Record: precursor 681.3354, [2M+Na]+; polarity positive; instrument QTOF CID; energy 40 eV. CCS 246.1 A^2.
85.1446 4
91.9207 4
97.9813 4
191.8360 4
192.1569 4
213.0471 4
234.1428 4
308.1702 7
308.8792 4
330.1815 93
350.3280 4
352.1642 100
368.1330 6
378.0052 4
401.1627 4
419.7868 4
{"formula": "C18H23N3O3", "smiles": "O=c1oc(C)nn1CC(=O)N1CCCC(C)C1c1ccc(C)cc1"}
